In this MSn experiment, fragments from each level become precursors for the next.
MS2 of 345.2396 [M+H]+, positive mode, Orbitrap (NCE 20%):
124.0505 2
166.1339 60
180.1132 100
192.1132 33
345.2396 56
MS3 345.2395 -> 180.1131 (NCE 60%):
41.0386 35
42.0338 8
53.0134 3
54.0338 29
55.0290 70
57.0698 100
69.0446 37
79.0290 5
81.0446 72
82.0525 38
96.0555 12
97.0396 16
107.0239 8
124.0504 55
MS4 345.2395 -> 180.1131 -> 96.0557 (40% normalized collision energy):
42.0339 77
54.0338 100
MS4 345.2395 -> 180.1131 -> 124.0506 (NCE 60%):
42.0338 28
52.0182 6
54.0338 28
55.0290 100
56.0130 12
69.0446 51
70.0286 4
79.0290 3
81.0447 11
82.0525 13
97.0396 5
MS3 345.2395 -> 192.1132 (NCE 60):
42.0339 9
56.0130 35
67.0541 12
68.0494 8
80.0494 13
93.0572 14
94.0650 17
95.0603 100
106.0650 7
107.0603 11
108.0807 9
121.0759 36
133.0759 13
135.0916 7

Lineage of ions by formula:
C18H29N6O+ -(C9H15N3)-> C9H14N3O+ -(C5H8O)-> C4H6N3+
C18H29N6O+ -(C9H15N3)-> C9H14N3O+ -(C4H8)-> C5H6N3O+
C18H29N6O+ -(C8H15N3)-> C10H14N3O+
Suggest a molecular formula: C18H28N6O. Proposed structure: Cc1c(NC(=O)N2CCC(c3ccnn3C)CC2)cnn1CC(C)C.
